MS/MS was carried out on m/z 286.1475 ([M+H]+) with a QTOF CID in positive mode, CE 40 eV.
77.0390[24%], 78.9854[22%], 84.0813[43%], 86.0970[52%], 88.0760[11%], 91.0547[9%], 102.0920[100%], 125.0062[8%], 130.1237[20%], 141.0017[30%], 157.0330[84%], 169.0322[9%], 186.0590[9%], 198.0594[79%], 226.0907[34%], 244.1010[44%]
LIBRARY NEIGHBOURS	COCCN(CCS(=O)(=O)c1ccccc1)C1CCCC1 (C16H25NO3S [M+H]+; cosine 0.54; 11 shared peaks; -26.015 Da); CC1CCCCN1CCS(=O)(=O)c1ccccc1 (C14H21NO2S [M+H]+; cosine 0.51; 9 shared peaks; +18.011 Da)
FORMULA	C14H23NO3S
SMILES	CC(C)N(CCCO)CCS(=O)(=O)c1ccccc1
